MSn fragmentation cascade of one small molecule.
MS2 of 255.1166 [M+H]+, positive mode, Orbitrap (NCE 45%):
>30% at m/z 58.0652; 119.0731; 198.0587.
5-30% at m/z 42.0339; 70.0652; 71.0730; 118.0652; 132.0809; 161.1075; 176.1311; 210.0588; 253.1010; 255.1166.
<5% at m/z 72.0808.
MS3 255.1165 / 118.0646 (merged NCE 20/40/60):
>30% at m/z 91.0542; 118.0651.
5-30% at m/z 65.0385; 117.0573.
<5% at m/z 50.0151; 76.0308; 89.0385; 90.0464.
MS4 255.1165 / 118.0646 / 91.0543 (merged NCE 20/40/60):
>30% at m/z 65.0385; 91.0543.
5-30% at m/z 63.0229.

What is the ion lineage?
C12H19N2O2S+, minus C4H11NO2S gives C8H8N+, minus CHN gives C7H7+
Which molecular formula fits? C12H18N2O2S
Can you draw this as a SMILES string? CN1CCN(c2ccc(S(C)(=O)=O)cc2)CC1
